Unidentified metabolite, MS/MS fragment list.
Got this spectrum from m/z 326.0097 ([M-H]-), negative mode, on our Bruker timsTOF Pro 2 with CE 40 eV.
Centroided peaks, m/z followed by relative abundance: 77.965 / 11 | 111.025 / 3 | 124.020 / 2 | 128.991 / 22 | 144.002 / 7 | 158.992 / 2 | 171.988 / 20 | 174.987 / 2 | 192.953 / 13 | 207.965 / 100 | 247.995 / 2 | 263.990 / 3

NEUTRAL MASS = 327.0166
FRAGMENTS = 263.990 C9H8ClFNO3S-; 207.965 C6H4ClFNO2S-; 192.953 C6H3ClFO2S-; 171.988 C6H3FNO2S-; 128.991 C6H3ClF-; 77.965 NO2S-
FORMULA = C11H15ClFNO3S2
RDBE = 4
GROUPS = alcohol, sulfonamide, thioether, benzene ring, aryl fluoride, aryl chloride
SMILES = CSCC(C)(O)CNS(=O)(=O)c1ccc(F)cc1Cl
